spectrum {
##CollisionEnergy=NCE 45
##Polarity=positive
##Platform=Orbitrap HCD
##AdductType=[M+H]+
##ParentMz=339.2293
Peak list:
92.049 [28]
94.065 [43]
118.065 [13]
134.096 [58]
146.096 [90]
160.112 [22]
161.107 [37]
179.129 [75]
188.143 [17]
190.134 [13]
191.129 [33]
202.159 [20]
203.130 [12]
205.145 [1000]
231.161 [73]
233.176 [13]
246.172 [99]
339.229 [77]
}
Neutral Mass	338.2219
Precursor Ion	C19H27N6+
Fragments	246.172 C13H20N5+; 205.145 C11H17N4+; 146.096 C10H12N+
Formula	C19H26N6
Rdbe	10
Groups	tertiary amine, aniline nitrogen, pyridine, piperazine, pyrrolidine, pyrimidine
Smiles	Cc1cc(N2CCCC2)nc(N2CCN(Cc3cccnc3)CC2)n1
